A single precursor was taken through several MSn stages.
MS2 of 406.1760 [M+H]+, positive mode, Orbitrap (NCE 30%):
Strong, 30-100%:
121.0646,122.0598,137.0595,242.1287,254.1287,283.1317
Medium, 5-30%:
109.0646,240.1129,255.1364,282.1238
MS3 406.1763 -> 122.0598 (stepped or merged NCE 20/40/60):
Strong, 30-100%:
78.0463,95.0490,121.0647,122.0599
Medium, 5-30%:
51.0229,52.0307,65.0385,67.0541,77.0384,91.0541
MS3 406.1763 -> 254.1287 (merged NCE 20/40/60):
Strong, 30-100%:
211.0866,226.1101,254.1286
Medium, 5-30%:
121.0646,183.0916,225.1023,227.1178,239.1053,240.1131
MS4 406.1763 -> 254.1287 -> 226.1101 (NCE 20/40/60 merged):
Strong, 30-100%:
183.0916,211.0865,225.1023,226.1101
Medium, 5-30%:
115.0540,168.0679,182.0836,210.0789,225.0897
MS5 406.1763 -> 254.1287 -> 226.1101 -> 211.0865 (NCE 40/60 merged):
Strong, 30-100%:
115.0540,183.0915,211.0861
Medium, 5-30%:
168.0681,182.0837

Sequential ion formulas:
C23H24N3O4+ -(C16H16N2O3)-> C7H8NO+
C23H24N3O4+ -(C8H8O3)-> C15H16N3O+ -(CH2N)-> C14H14N2O+ -(CH3)-> C13H11N2O+
1. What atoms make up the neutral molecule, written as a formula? C23H23N3O4
2. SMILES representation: COc1ccc(OCC(=O)Nc2c(C#N)c(C)c(C)n2-c2ccc(OC)cc2)cc1
